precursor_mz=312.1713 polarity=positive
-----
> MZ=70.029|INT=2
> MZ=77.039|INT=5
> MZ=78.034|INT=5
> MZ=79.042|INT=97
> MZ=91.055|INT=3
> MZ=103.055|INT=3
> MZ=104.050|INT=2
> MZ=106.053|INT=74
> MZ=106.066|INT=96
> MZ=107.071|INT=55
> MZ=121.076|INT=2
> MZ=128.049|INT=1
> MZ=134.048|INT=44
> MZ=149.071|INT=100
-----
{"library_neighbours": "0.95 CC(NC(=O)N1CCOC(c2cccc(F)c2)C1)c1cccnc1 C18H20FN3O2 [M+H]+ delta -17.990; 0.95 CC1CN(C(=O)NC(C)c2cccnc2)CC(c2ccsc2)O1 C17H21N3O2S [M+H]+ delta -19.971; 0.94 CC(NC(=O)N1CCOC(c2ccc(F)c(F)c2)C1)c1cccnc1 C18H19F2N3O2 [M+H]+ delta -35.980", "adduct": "[M+H]+", "formula": "C18H21N3O2", "fragments": "149.071 C8H9N2O+, 106.066 C7H8N+, 79.042 C5H5N+", "smiles": "C1OCCN(C(=O)NC(C)c2cccnc2)C1c1ccccc1", "instrument": "Bruker timsTOF Pro 2", "collision_energy": "60 eV", "ccs": "174.4"}
